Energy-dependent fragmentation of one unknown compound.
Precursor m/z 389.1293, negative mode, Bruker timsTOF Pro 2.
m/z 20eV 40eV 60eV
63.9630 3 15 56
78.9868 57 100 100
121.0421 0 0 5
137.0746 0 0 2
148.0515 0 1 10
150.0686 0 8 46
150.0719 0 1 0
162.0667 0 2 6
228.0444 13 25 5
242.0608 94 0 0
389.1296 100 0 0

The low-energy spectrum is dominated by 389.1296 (C18H21N4O4S-), the high-energy spectrum by 78.9868 (CH3O2S-).
Adduct	[M-H]-
Fragments	242.0608 C9H12N3O3S-, 228.0444 C8H10N3O3S-, 150.0686 C7H8N3O-, 148.0515 C7H6N3O-, 78.9868 CH3O2S-, 63.9630 O2S-
Formula	C18H22N4O4S
Smiles	Cc1ccc(CNC(=O)Cn2cnc3c(c2=O)CCN(S(C)(=O)=O)C3)cc1
